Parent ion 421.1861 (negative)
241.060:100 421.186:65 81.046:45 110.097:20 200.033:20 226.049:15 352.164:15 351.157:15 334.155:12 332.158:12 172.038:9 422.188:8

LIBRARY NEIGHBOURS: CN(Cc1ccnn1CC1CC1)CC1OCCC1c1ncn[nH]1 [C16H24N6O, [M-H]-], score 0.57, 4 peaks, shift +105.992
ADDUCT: [M-H]-
NEUTRAL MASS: 422.1930
FORMULA: C21H25F3N4O2
FRAGMENTS: 352.164 C18H21F3N3O-, 334.155 C18H19F3N3-, 332.158 C18H20F2N3O-, 241.060 C11H8F3N2O-, 226.049 C11H7F3NO-, 200.033 C9H5F3NO-, 172.038 C8H5F3N-, 81.046 C4H5N2-
SMILES: CCC(CC)n1nc(C)cc1C(=O)N1CCNC(=O)C1c1ccc(C(F)(F)F)cc1
INSTRUMENT: Bruker timsTOF Pro 2
COLLISION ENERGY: 40 eV
CCS: 194.4
